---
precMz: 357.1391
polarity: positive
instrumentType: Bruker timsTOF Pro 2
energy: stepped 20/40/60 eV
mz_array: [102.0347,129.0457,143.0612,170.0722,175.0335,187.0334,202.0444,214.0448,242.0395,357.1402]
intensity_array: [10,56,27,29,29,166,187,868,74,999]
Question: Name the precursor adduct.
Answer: [M+H]+
Question: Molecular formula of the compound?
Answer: C18H20N4O2S
Question: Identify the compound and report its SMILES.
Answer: O=C(Cn1c(-c2cscn2)nc2ccccc21)NCC1CCOCC1
Question: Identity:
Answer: N-[(oxan-4-yl)methyl]-2-[2-(1,3-thiazol-4-yl)-1H-1,3-benzodiazol-1-yl]acetamide
